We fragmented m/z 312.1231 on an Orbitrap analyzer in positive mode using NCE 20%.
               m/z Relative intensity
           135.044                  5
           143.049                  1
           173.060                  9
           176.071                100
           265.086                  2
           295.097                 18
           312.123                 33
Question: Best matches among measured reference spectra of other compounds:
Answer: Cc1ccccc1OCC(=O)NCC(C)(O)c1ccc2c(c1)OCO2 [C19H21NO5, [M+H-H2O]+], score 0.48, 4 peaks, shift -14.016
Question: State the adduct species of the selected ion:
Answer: [M+H]+
Question: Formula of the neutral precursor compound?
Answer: C18H17NO4
Question: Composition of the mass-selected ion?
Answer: C18H18NO4+
Question: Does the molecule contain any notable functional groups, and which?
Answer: secondary amine, benzene ring
Question: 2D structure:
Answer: C1CNC(Cc2ccc3c(c2)OCO3)c2cc3c(cc21)OCO3
